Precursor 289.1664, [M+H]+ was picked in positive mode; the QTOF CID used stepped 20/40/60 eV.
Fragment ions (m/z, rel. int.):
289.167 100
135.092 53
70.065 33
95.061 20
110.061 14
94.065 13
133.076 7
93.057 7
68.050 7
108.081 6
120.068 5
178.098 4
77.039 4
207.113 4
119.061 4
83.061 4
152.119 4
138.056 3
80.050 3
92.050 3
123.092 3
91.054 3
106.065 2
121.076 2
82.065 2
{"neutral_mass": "288.1586", "precursor_ion": "C15H21N4O2+", "fragments": "135.092 C8H11N2+, 110.061 C6H8NO+, 95.061 C5H7N2+, 94.065 C6H8N+, 70.065 C4H8N+", "diagnostic_ions": "70.065 = pyrrolinium (proline/pyrrolidine immonium)", "formula": "C15H20N4O2", "rdbe": "8", "groups": "amide, pyrrolidine, pyrazole", "smiles": "Cc1noc(C)c1CC(=O)N1CCCC1c1cnn(C)c1"}
